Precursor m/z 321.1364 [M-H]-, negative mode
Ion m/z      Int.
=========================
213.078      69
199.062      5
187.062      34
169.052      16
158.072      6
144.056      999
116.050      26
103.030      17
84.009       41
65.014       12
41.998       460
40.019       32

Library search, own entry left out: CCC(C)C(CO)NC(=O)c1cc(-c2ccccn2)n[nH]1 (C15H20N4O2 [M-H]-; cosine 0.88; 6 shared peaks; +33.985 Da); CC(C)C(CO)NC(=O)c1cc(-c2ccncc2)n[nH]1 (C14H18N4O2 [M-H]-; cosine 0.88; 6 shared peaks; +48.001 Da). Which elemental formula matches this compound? C18H18N4O2. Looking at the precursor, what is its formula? C18H17N4O2-. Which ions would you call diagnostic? 41.998 = cyanate. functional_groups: amide, alcohol, benzene ring, pyridine, pyrazole. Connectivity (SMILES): O=C(NC(CO)Cc1ccccc1)c1cc(-c2ccccn2)n[nH]1. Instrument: Orbitrap ID-X. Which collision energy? NCE 60.
